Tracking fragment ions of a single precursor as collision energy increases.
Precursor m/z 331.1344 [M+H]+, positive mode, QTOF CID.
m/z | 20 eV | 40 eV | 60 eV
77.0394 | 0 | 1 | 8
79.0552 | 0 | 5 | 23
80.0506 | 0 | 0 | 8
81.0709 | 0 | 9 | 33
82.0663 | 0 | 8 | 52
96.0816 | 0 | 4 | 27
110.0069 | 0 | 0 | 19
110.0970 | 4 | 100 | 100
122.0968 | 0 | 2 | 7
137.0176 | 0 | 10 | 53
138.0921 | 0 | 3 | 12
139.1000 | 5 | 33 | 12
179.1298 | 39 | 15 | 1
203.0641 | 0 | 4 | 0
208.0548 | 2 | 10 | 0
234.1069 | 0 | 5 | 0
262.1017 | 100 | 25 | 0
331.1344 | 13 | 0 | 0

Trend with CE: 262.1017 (C13H16N3OS+) dominant early, 110.0970 (C7H12N+) dominant late.
fragments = 262.1017 C13H16N3OS+; 208.0548 C9H10N3OS+; 179.1298 C9H15N4+; 138.0921 C8H12NO+; 137.0176 C6H5N2S+; 110.0970 C7H12N+; 110.0069 C5H4NS+; 96.0816 C6H10N+
formula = C15H18N6OS
smiles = N#Cc1ccsc1NC(=O)CN1CCCCC1Cn1cncn1
name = N-(3-cyanothiophen-2-yl)-2-{2-[(1H-1,2,4-triazol-1-yl)methyl]piperidin-1-yl}acetamide
